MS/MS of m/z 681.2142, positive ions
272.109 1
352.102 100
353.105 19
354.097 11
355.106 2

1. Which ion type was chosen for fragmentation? [2M+Na]+
2. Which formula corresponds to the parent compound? C15H23NO3S2
3. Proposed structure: C(NC(=O)C(C)(C)S(C)(=O)=O)c1cc2c(s1)CCCCC2
4. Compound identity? N-({4H,5H,6H,7H,8H-cyclohepta[b]thiophen-2-yl}methyl)-2-methanesulfonyl-2-methylpropanamide
5. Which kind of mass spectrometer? Bruker timsTOF Pro 2
6. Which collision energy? 40 eV
7. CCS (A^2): 258.1
